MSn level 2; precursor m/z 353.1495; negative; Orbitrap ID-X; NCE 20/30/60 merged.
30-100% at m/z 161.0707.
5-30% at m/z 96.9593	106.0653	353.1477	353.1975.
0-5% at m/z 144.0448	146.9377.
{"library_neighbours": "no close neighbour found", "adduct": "[M-H]-", "neutral_mass": "354.1580", "candidate_formulas": "C16H26F3O3P (-1.1 ppm), C8H22F4N8OS (-1.6 ppm), C9H23F4N6O2P (+3.3 ppm), C20H22N2O4 (-3.3 ppm), C8H19F5N8O2 (+4.7 ppm); 34 CHNOPSFCl formulas within 5 ppm", "formula": "C20H22N2O4", "fragments": "161.0707 C9H9N2O-, 144.0448 C9H6NO-, 106.0653 C7H8N-", "smiles": "COc1cccc(CCC(=O)NC2Cc3ccccc3NC2=O)c1OC"}
